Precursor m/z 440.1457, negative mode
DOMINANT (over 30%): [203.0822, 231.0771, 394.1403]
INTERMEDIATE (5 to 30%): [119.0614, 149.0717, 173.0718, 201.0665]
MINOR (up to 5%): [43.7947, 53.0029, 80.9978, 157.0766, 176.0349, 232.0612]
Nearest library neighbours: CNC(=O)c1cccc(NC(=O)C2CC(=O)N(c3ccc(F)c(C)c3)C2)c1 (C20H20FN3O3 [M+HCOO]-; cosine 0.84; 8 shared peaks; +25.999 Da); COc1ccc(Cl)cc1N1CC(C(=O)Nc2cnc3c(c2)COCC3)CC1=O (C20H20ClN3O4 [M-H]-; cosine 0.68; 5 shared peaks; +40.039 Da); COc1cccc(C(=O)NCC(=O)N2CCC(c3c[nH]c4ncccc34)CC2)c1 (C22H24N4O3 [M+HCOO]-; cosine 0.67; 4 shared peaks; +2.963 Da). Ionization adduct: [M+HCOO]-. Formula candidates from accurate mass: C10H25F3N7O2PS (-1.3 ppm), C21H21N3O5 (-1.6 ppm), C10H22F4N7O3P (+4.3 ppm), C19H20F3N3O3 (+4.6 ppm), C12H28F2N3O5PS (+5.0 ppm); 60 CHNOPSFCl formulas within 5 ppm. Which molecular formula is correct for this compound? C21H21N3O5. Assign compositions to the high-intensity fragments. 394.1403 C21H20N3O5-; 231.0771 C12H11N2O3-; 203.0822 C11H11N2O2-; 201.0665 C11H9N2O2-; 176.0349 C9H6NO3-; 173.0718 C10H9N2O-; 149.0717 C8H9N2O-; 119.0614 C7H7N2-. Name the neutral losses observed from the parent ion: CH2O2 (formic acid from the adduct) to 394.1403. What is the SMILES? O=C(Nc1cnc2c(c1)COCC2)C1CC(=O)N(c2ccc3c(c2)OCCO3)C1. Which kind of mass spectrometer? Orbitrap ID-X, MSn scans merged into one pseudo-MS2. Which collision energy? stepped or merged NCE 15/20/40/60.
